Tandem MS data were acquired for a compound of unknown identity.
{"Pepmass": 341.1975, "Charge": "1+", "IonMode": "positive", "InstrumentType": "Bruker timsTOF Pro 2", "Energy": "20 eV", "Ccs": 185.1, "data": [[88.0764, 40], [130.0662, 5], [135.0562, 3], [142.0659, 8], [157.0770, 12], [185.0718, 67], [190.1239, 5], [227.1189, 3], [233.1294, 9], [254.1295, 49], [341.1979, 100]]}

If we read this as [M+H]+, the neutral should be 341.1975 - 1.0073 = 340.1902 Da.
There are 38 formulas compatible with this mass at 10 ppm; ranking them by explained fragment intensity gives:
C19H24N4O2 +0.9 ppm, 100%
C9H22F2N10O2 +2.0 ppm, 96%
C10H26FN8O2P +0.5 ppm, 70%
Given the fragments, C19H24N4O2 is the most plausible formula (+0.9 ppm; RDBE 10).
Fragment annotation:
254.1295 C15H16N3O+, loss of morpholine (C4H9NO)
190.1239 C12H16NO+, loss of C7H9N3O
157.0770 C10H9N2+, loss of C9H16N2O2
142.0659 C10H8N+, loss of C9H17N3O2
135.0562 C7H7N2O+, loss of C12H18N2O
130.0662 C9H8N+, loss of C10H17N3O2
88.0764 C4H10NO+, loss of C15H15N3O
Structural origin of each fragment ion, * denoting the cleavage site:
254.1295 *C(CNc1oc(C(C)C)nc1C#N)c1ccccc1
190.1239 *CC(c1ccccc1)N1CCOCC1
135.0562 *c1oc(C(C)C)nc1C#N
88.0764 *N1CCOCC1
Identification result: 5-{[2-(morpholin-4-yl)-2-phenylethyl]amino}-2-(propan-2-yl)-1,3-oxazole-4-carbonitrile (C19H24N4O2) with SMILES c1(C(C)C)nc(C#N)c(NCC(c2ccccc2)N2CCOCC2)o1.
